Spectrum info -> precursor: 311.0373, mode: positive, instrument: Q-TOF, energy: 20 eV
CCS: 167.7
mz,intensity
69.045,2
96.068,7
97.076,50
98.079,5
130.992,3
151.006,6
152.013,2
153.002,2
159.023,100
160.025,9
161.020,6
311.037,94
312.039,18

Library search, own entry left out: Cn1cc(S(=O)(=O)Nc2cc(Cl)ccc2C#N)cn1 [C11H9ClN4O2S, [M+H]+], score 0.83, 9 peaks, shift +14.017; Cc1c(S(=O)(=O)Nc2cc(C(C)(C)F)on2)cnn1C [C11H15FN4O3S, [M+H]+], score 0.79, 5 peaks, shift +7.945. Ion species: [M+H]+. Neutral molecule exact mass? 310.0291. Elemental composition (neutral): C12H11ClN4O2S. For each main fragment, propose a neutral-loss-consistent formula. 159.023 C5H7N2O2S+; 151.006 C7H4ClN2+; 130.992 C3H3N2O2S+; 97.076 C5H9N2+; 96.068 C5H8N2+. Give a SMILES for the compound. CCn1cc(S(=O)(=O)Nc2cc(Cl)ccc2C#N)cn1.
